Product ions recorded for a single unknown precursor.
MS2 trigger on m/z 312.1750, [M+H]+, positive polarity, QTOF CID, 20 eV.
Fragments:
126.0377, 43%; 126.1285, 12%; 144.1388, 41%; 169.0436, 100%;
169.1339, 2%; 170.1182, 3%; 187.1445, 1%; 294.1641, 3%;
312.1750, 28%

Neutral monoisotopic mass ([M+H]+): 312.1750 - 1.0073 = 311.1677 Da
Got 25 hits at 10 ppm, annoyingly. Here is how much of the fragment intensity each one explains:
C15H25N3O2S +3.1 ppm, 100%
C14H27ClFNO3 +4.4 ppm, 76%
C8H22FN9OS +8.1 ppm, 47%
m/z 126.0377 is explained by C15H25N3O2S as C6H8NS+; no subformula of C14H27ClFNO3 matches it.
C15H25N3O2S accounts for the largest share of fragment intensity and is selected (+3.1 ppm, RDBE 5).
Fragment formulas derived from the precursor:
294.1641 C15H24N3OS+, loss of water (H2O)
169.0436 C7H9N2OS+, loss of C8H17NO
144.1388 C8H18NO+, loss of C7H8N2OS
126.1285 C8H16N+, loss of C7H10N2O2S
126.0377 C6H8NS+, loss of C9H18N2O2
Fragments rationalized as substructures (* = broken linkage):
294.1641 *C(C)(C)CN(CC(*)(C)C)C(=O)NC(C)c1ncc(C)s1
169.0436 *C(=O)NC(C)c1ncc(C)s1
144.1388 *N1CC(C)(C)OC(C)(C)C1
126.0377 *C(C)c1ncc(C)s1
Spectrum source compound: Cc1cnc(C(C)NC(=O)N2CC(C)(C)OC(C)(C)C2)s1, C15H25N3O2S.
